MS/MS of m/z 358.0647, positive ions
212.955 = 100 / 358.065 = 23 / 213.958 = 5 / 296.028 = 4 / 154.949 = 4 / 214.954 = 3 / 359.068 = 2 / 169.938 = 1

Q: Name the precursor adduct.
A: [M+H]+
Q: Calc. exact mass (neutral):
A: 357.0576
Q: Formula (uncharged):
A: C15H20BrNO4
Q: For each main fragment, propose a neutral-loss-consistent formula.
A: 296.028 C13H15BrNO2+; 212.955 C8H6BrO2+; 154.949 C6H4Br+
Q: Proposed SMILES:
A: C(CO)OC1CCN(C(=O)c2ccc(Br)cc2OC)CC1
Q: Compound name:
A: 2-{[1-(4-bromo-2-methoxybenzoyl)piperidin-4-yl]oxy}ethan-1-ol
Q: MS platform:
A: Bruker timsTOF Pro 2
Q: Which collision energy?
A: stepped 20/40 eV
Q: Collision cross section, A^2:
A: 176.0
